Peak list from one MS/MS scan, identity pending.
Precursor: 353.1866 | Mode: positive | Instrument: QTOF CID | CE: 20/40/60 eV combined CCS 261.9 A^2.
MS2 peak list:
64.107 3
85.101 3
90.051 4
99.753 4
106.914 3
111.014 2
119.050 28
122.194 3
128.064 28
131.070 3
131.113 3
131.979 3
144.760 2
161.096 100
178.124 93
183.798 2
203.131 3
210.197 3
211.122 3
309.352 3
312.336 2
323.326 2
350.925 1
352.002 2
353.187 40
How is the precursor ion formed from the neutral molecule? [M+H]+. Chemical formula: C21H24N2O3. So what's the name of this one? N-{2-[2-(4-methoxyphenyl)pyrrolidin-1-yl]-2-oxoethyl}-2-phenylacetamide. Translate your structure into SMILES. COc1ccc(C2CCCN2C(=O)CNC(=O)Cc2ccccc2)cc1.
